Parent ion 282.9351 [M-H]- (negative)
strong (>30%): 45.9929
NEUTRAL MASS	283.9425
CANDIDATE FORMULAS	C5H8Cl2F2N2OS2 (+0.2 ppm), C11ClF3N2S (+0.3 ppm), C7H6Cl2N2O4S (-0.6 ppm), C8H7Cl2FN2S2 (+4.2 ppm); 14 CHNOPSFCl formulas within 5 ppm
FORMULA	C7H6Cl2N2O4S
SMILES	S(=O)(=O)(NC)c1c(Cl)cc(Cl)cc1[N+](=O)[O-]
INSTRUMENT	Orbitrap ID-X
COLLISION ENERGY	60% (normalized)
